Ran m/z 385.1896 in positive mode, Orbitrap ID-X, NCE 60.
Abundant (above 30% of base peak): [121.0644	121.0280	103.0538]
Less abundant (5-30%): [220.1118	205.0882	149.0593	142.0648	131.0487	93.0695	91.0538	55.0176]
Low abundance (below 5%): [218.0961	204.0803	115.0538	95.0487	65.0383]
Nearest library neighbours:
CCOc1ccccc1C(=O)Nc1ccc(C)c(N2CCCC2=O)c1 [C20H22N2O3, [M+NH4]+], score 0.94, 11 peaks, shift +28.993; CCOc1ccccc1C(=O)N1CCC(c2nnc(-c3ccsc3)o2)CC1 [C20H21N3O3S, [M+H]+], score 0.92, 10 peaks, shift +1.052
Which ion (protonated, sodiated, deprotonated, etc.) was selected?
[M+H]+
Formula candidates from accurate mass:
C18H21FN8O (+0.2 ppm), C17H34ClO5P (-2.4 ppm), C23H23F3N2 (+2.6 ppm), C25H24N2O2 (-3.8 ppm), C14H30Cl2N6O2 (+4.1 ppm); 40 CHNOPSFCl formulas within 5 ppm
Molecular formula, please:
C25H24N2O2
Which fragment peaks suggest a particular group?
91.0538 = benzyl/tropylium
What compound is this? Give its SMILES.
CCOc1ccccc1C(=O)NCC(c1ccccc1)c1c[nH]c2ccccc12
